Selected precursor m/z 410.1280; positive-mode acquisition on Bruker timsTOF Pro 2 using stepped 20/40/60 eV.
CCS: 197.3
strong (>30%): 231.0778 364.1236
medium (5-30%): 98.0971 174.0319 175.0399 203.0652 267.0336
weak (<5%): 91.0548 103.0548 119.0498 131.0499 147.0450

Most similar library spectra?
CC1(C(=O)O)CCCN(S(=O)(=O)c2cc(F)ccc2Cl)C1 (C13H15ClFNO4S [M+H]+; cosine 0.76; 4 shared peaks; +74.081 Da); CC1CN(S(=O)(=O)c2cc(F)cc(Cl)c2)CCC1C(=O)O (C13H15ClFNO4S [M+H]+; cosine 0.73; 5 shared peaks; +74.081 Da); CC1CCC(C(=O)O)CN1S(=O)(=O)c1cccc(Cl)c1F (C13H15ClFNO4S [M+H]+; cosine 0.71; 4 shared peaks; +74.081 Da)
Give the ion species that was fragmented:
[M+H]+
Possible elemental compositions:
C15H20ClN9OS (+1.8 ppm), C19H23NO7S (+2.9 ppm), C17H20FN5O4S (-3.1 ppm), C12H18ClF2N9O3 (+4.4 ppm), C15H16F5N5O3 (+8.3 ppm); 178 CHNOPSFCl formulas within 10 ppm
Which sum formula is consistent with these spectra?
C19H23NO7S
Fragment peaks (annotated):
364.1236 C18H22NO5S+, 267.0336 C12H11O5S+, 175.0399 C10H7O3+, 147.0450 C9H7O2+, 131.0499 C9H7O+, 98.0971 C6H12N+, 91.0548 C7H7+
Structure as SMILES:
CCOC(=O)c1oc2ccc(S(=O)(=O)N3CCCCCC3C(=O)O)cc2c1C
